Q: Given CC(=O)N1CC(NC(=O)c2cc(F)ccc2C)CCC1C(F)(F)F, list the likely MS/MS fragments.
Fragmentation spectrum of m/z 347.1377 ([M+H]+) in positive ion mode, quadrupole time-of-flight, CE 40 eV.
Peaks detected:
strong (>30%): 98.060 [C5H8NO+] 137.040 [C8H6FO+]
medium (5-30%): 109.045 [C7H6F+] 152.068 [C6H9F3N+]
weak (<5%): 70.066 [C4H8N+] 126.058 176.144 177.148
CCS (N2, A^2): 185.7
